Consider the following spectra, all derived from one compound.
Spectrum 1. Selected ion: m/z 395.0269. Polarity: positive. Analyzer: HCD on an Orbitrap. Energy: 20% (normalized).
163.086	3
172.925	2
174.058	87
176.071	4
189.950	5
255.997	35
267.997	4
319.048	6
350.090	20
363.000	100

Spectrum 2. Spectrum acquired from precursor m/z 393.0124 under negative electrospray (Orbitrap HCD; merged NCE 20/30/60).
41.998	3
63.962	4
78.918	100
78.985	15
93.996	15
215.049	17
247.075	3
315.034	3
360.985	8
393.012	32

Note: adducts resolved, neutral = 394.0196 from 395.0269 as [M+H]+; 394.0197 from 393.0124 as [M-H]-.
formula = C13H19BrN2O5S
fragments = from the [M-H]- precursor, 360.985 C12H14BrN2O4S-, 215.049 C8H11N2O3S-, 93.996 CH4NO2S-, 78.985 CH3O2S-, 78.918 Br-
smiles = COC1(CNC(=O)c2ccc(Br)o2)CCN(S(C)(=O)=O)CC1
